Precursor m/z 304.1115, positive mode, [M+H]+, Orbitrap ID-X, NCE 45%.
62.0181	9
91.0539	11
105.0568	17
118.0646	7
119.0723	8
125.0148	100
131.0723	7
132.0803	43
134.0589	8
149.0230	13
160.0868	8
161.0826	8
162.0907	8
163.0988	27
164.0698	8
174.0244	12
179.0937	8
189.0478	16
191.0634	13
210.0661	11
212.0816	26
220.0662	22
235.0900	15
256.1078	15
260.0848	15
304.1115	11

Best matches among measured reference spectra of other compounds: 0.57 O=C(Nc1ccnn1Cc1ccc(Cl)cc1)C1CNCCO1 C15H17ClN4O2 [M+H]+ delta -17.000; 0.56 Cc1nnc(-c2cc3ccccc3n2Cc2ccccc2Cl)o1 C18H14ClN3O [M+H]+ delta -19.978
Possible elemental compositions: C15H17N3O2S (+0.2 ppm), C13H11F2N7 (-0.6 ppm), C7H19ClFN7OS (-0.7 ppm), C13H19FNO4P (+2.1 ppm); 21 CHNOPSFCl formulas within 5 ppm
Which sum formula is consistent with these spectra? C15H17N3O2S
Which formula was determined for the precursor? C15H18N3O2S+
Which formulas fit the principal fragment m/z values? 212.0816 C12H10N3O+, 163.0988 C10H13NO+, 132.0803 C9H10N+
Structure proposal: CSc1nccc(Oc2ccc(N3CCOCC3)cc2)n1
Any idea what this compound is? 4-(4-{[2-(methylsulfanyl)-4-pyrimidinyl]oxy}phenyl)morpholine
